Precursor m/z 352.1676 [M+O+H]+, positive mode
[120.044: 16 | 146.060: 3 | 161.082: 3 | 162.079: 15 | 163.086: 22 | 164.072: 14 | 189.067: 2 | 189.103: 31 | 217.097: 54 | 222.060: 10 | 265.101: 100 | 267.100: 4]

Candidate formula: C17H25N3O2S. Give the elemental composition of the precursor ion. C17H26N3O3S+. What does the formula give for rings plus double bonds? 7. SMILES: CSC(C)C(=O)Nc1ccc(C(=O)NCCN2CCCC2)cc1. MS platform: Bruker timsTOF Pro 2. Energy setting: 40 eV. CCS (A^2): 194.5.
